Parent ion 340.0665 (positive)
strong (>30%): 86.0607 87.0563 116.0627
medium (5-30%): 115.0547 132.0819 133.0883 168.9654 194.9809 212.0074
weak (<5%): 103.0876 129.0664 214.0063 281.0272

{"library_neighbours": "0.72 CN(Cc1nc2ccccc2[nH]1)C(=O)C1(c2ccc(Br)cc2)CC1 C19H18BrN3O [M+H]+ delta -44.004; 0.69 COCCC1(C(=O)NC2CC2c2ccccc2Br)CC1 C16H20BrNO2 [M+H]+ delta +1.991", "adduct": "[M+H]+", "neutral_mass": "339.0582", "formula": "C14H18BrN3O2", "smiles": "CC(=O)NCCNC(=O)NC1CC1c1ccccc1Br", "instrument": "Bruker timsTOF Pro 2", "collision_energy": "40 eV", "ccs": "168.1"}
